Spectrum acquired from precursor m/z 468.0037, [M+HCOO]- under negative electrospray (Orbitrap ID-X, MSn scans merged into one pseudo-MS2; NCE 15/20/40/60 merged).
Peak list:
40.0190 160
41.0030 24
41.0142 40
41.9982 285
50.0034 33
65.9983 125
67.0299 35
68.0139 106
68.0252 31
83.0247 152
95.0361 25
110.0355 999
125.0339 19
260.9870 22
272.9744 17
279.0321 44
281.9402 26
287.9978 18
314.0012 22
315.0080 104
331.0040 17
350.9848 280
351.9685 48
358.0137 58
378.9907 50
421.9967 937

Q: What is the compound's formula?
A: C17H12Cl3N5O2
Q: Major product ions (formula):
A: 421.9967 C17H11Cl3N5O2-, 378.9907 C16H10Cl3N4O-, 350.9848 C17H5Cl2N4O-, 110.0355 C4H4N3O-, 41.9982 CNO-
Q: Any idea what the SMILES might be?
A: n1(Cc2cc(Cl)c(C(=O)c3ccc(Cl)cc3)c(Cl)c2)nnc(C(N)=O)c1N
Q: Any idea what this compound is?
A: Carboxyamidotriazole
